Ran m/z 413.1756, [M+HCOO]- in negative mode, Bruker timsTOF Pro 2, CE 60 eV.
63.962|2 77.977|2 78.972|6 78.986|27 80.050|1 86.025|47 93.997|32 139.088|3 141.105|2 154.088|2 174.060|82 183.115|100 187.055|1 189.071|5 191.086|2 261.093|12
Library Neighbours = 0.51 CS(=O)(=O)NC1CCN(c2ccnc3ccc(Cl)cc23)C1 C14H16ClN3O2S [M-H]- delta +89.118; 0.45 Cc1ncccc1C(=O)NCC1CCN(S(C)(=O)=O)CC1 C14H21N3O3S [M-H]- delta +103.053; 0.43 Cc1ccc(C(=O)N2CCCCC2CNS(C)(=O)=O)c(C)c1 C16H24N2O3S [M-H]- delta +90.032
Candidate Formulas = C18H28N2O4S (+1.1 ppm), C13H29ClN6O2S (+3.5 ppm), C15H32N2O4S2 (-8.0 ppm); 65 CHNOPSFCl formulas within 10 ppm
Formula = C18H28N2O4S
Fragments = 189.071 C7H13N2O2S-, 183.115 C9H15N2O2-, 174.060 C7H12NO2S-, 139.088 C7H11N2O-, 93.997 CH4NO2S-, 86.025 C3H4NO2-, 78.986 CH3O2S-, 78.972 HNO2S-
Smiles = CC(c1ccccc1)C(C)(O)C(=O)NCC1CCN(S(C)(=O)=O)CC1
